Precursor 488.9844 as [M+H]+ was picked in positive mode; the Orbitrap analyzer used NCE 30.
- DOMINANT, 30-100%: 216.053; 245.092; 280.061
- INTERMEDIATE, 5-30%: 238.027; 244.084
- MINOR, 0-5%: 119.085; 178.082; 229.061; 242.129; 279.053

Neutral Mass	487.9767
Precursor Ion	C19H16Cl3N2O5S+
Fragments	245.092 C13H13N2O3+; 244.084 C13H12N2O3+; 238.027 C11H9ClNO3+; 216.053 C11H8N2O3+
Formula	C19H15Cl3N2O5S
Groups	carboxylic acid; aniline nitrogen; sulfonamide; benzene ring; piperazine; furan; aryl chloride
Smiles	O=C(O)c1cc2c(Cl)c(N3CCN(S(=O)(=O)c4c(Cl)cccc4Cl)CC3)ccc2o1
Name	Vonafexor
